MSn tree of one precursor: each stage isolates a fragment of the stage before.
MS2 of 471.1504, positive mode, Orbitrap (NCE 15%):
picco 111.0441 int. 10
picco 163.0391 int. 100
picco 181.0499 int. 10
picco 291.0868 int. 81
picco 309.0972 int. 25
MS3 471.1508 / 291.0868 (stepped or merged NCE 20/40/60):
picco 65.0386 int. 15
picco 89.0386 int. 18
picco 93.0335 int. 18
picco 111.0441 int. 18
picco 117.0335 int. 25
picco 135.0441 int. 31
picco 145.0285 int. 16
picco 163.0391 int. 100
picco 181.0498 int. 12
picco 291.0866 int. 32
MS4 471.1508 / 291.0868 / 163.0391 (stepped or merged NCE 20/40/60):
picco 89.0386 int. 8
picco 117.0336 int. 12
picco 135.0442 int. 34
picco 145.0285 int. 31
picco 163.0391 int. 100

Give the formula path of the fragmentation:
C21H27O12+, minus C6H12O6 gives C15H15O6+, minus C6H8O3 gives C9H7O3+
Q: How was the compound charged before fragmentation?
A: [M+H]+
Q: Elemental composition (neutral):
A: C21H26O12
Q: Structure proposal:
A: O=C(C=Cc1ccc(O)c(O)c1)OC1C(O)C=CC(OC2OC(CO)C(O)C(O)C2O)C1O
